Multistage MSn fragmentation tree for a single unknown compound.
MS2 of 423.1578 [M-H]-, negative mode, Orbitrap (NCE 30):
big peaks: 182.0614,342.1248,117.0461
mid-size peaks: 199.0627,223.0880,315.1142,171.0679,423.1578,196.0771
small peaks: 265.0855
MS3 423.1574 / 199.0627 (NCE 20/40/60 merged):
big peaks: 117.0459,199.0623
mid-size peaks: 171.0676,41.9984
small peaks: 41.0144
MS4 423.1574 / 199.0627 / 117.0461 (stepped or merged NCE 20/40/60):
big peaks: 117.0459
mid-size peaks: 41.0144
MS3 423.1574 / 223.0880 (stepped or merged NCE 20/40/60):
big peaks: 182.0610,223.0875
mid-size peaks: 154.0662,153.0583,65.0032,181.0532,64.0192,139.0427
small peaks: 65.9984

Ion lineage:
C24H19N6O2-, minus C14H12N2O gives C10H7N4O-, minus C3H2N2O gives C7H5N2-
C24H19N6O2-, minus C10H8N4O gives C14H11N2O-
Formula	C24H20N6O2
Smiles	Cc1ccc(-c2cc(C(=O)NCc3nncn3-c3ccccc3)c3c(C)noc3n2)cc1
